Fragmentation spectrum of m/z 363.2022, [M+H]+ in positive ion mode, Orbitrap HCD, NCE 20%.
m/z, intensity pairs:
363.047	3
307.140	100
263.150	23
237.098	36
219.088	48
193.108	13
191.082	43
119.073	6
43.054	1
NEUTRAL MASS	362.1954
CANDIDATE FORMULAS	C15H30ClF3N2O2 (+0.4 ppm), C13H27ClN8O2 (+1.0 ppm), C18H26N4O4 (-1.3 ppm), C12H27N8O3P (+1.5 ppm), C17H30O8 (+2.4 ppm); 21 CHNOPSFCl formulas within 5 ppm
FORMULA	C18H26N4O4
FRAGMENTS	307.140 C14H19N4O4+; 263.150 C13H19N4O2+; 237.098 C10H13N4O3+; 219.088 C10H11N4O2+; 193.108 C9H13N4O+; 191.082 C10H11N2O2+
RDBE	8
SMILES	CC(C)C(=O)Nc1ncccc1C(=O)NC1CN(C(=O)OC(C)(C)C)C1
